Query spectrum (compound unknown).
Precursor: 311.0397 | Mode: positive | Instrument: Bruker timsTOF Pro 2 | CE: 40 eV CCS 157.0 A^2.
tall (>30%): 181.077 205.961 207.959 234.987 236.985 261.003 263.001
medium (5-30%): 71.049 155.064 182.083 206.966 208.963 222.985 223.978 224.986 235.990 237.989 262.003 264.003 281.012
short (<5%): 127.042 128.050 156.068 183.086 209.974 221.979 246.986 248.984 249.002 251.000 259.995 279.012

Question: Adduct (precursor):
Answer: [M+H]+
Question: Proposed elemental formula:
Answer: C13H15BrN2O2
Question: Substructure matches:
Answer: alcohol; methoxy; aniline nitrogen; benzene ring; pyridine; aryl bromide
Question: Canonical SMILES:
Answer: c12cccc(Br)c1nc(NCC(O)COC)cc2
